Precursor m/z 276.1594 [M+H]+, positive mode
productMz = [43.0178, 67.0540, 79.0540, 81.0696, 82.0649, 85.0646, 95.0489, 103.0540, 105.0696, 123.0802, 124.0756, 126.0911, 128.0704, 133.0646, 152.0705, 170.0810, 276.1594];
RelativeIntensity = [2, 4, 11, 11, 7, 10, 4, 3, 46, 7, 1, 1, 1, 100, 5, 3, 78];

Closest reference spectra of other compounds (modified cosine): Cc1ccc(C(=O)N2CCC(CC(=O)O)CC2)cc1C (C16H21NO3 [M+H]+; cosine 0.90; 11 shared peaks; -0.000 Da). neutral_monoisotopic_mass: 275.1521. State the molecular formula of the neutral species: C16H21NO3. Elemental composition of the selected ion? C16H22NO3+. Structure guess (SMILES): Cc1cccc(C(=O)N2CCC(CC(=O)O)CC2)c1C. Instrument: Orbitrap ID-X. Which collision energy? NCE 20/30/60 merged.
